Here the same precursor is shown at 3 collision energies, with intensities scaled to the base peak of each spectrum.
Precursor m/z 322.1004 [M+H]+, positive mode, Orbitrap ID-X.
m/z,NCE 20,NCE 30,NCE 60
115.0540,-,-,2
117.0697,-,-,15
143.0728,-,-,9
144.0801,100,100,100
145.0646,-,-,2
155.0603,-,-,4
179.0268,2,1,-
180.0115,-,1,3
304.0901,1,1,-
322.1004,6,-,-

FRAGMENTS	144.0801 C10H10N+
FORMULA	C18H15N3OS
SMILES	O=C(NCCc1c[nH]c2ccccc12)c1nc2ccccc2s1
NAME	N-[2-(1H-indol-3-yl)ethyl]-1,3-benzothiazole-2-carboxamide
